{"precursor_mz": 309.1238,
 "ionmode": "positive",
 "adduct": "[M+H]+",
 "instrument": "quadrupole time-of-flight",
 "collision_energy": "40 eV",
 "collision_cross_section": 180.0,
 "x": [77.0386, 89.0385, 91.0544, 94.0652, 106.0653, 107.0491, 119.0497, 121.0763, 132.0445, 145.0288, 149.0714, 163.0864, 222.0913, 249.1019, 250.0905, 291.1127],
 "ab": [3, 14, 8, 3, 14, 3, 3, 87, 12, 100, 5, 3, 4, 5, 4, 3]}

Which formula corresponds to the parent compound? C18H16N2O3
What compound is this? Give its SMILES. CC(=O)Nc1ccc(NC(=O)c2cc3ccccc3o2)cc1C
Which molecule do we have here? N-(4-acetamido-3-methylphenyl)-1-benzofuran-2-carboxamide
